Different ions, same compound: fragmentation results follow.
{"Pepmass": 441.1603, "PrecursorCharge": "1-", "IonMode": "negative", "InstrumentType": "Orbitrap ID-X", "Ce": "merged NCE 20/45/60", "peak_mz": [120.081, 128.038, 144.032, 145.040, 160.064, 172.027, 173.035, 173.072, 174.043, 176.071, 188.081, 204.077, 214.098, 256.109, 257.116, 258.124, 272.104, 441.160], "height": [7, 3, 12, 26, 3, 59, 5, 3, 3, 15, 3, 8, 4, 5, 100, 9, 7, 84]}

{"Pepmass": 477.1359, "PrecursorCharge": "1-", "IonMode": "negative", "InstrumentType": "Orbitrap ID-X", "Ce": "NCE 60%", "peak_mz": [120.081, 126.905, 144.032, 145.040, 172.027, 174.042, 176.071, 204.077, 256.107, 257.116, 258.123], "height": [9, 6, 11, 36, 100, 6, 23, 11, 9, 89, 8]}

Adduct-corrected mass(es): 442.1676 from 441.1603 as [M-H]-; 442.1665 from 477.1359 as [M+Cl]-.
{"formula": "C22H26N4O4S", "fragments": "from the [M-H]- precursor, 258.124 C14H16N3O2-, 256.109 C14H14N3O2-, 214.098 C12H12N3O-, 204.077 C10H10N3O2-, 120.081 C8H10N-", "smiles": "Cc1ccc(N(C)S(=O)(=O)c2cc(-c3[nH]ncc3C(=O)N3CCCCC3)oc2C)cc1", "name": "N,2-DIMETHYL-N-(4-METHYLPHENYL)-5-[4-(PIPERIDINE-1-CARBONYL)-1H-PYRAZOL-5-YL]FURAN-3-SULFONAMIDE"}
